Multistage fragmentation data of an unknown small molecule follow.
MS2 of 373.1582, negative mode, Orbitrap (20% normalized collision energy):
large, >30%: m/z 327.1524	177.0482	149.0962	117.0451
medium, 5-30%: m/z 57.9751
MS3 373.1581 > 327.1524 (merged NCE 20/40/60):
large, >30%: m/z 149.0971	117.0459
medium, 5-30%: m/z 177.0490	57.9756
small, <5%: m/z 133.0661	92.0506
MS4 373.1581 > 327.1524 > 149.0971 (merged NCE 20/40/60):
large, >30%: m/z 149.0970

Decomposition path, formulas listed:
C20H25N2O3S- -(CH2O2)-> C19H23N2OS- -(C9H10N2S)-> C10H13O-
Question: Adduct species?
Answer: [M+HCOO]-
Question: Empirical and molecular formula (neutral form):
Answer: C19H24N2OS
Question: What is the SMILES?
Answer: CC(C)(C)c1ccc(OCCNC(=S)Nc2ccccc2)cc1
